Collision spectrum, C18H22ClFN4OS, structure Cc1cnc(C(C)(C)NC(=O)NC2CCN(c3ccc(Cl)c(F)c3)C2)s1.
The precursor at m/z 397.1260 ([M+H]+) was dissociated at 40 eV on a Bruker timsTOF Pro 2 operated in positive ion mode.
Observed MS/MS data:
#1 [73.011,2]
#2 [140.053,100] "C7H10NS+"
#3 [198.049,5] "C10H10ClFN+"
CCS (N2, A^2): 193.5
